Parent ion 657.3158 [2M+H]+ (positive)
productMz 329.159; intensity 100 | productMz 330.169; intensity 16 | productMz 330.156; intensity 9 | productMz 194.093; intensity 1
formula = C17H20N4O3
precursor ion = C34H41N8O6+
groups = amide; lactam; methoxy; benzene ring; pyrazole
smiles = c1cc(N2CC(C(=O)Nc3c(C)n[nH]c3C)CC2=O)ccc1OC
instrument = Bruker timsTOF Pro 2
collision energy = 20 eV
ccs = 255.1
